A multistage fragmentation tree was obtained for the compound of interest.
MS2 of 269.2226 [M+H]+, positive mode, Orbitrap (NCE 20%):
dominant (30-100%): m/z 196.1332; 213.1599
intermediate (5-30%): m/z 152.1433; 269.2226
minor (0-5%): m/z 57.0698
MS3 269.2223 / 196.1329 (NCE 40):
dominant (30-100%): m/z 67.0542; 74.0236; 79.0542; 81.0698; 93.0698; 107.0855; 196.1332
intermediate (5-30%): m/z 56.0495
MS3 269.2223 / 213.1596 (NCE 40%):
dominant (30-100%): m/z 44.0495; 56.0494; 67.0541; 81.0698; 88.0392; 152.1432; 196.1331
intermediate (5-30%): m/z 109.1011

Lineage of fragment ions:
C15H29N2O2+, minus C4H11N gives C11H18NO2+
C15H29N2O2+, minus C4H8 gives C11H21N2O2+
Best-fit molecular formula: C15H28N2O2
SMILES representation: CC(C)(C)OC(=O)N1CCC2(CCC(N)CC2)CC1
